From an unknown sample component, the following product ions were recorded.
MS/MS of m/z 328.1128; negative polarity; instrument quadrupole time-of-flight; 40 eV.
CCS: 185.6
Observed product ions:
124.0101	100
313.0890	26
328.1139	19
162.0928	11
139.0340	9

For [M-H]- the neutral molecule weighs 328.1128 + 1.0073 = 329.1201.
52 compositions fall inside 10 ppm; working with C17H19N3O2S (+0.8 ppm; RDBE 10).
How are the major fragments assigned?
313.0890 C16H15N3O2S-, loss of a methyl radical (CH3)
162.0928 C10H12NO-, loss of C7H6N2OS
139.0340 C6H7N2S-, loss of C11H11NO2
124.0101 C5H4N2S-, loss of C12H14NO2
Fragment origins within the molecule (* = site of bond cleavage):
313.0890 *Sc1ccc(NC(=O)c2cc3c([nH]c2=O)CCCCC3)cn1
162.0928 *c1cc2c([nH]c1=O)CCCCC2
139.0340 *Nc1ccc(SC)nc1
124.0101 *Nc1ccc(S*)nc1
Everything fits CSc1ccc(NC(=O)c2cc3c([nH]c2=O)CCCCC3)cn1, a C17H19N3O2S molecule.
